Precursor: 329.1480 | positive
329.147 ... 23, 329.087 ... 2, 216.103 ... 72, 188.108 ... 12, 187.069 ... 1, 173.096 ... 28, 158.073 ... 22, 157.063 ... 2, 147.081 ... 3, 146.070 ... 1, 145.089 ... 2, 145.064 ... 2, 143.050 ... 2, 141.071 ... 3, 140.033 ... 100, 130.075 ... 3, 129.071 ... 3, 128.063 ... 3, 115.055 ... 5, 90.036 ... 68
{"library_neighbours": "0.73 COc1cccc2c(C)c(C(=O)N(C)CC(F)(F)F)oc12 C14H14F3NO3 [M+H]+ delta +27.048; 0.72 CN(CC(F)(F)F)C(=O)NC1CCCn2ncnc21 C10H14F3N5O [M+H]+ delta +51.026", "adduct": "[M+H]+", "formula": "C16H19F3N2O2", "smiles": "COc1ccc2c(c1)C1(CC1)CN(C(=O)N(C)CC(F)(F)F)C2", "instrument": "Bruker timsTOF Pro 2", "collision_energy": "stepped 20/40/60 eV", "ccs": "172.8"}
